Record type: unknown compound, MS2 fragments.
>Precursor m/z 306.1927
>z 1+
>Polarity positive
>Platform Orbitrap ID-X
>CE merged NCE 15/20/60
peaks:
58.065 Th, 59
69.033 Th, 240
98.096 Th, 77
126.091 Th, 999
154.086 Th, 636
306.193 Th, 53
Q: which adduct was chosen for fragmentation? [M+H]+. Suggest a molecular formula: C15H23N5O2. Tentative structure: CCC(C(=O)N1CC(n2nc(C)nc2C)C1)N1CCCC1=O.
